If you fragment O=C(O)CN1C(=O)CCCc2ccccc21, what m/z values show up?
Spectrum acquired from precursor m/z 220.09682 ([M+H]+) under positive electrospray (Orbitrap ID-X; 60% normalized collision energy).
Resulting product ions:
79.05395 62 C6H7+
91.05398 150 C7H7+
95.04898 28
103.05402 37 C8H7+
105.06968 90 C8H9+
106.06493 89 C7H8N+
117.05716 370 C8H7N+
118.06494 872 C8H8N+
128.06193 47 C10H8+
129.06977 95 C10H9+
130.06503 490 C9H8N+
131.07284 999 C9H9N+
132.08070 35 C9H10N+
144.08077 107 C10H10N+
146.09640 918 C10H12N+
159.06787 95 C10H9NO+
